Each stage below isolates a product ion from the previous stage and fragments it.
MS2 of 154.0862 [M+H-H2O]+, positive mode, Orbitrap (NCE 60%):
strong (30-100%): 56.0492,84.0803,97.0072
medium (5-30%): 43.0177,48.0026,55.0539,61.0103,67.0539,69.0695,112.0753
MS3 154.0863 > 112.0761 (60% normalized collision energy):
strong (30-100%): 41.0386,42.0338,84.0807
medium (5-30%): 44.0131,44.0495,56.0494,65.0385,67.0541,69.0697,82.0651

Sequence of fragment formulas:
C8H12NO2+ -(C2H2O)-> C6H10NO+
1. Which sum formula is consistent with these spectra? C8H13NO3
2. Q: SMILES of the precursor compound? CC(=O)N1CCCC(C(=O)O)C1
3. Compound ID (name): 1-acetylpiperidine-3-carboxylic acid
